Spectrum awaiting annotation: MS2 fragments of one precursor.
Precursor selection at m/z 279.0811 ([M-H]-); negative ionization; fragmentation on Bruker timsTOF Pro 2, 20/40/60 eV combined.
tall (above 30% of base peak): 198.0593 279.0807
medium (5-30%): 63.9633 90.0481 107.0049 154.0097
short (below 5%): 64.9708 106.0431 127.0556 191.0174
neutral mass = 280.0882
precursor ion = C13H15N2O3S-
fragments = 198.0593 C9H12NO2S-, 154.0097 C7H6O2S-, 107.0049 C2H5NO2S-, 90.0481 C7H6-, 64.9708 HO2S-, 63.9633 O2S-
formula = C13H16N2O3S
rdbe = 7
groups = amide; sulfonamide; benzene ring; alkyne
smiles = C#CCNC(=O)Cc1ccc(S(=O)(=O)NCC)cc1
